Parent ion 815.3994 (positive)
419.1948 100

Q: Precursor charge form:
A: [2M+Na]+
Q: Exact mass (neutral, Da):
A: 396.2049
Q: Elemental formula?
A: C23H28N2O4
Q: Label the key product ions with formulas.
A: 419.1948 C23H28N2NaO4+
Q: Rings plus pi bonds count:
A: 11
Q: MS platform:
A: Bruker timsTOF Pro 2
Q: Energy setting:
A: 20 eV
Q: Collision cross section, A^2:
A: 282.6
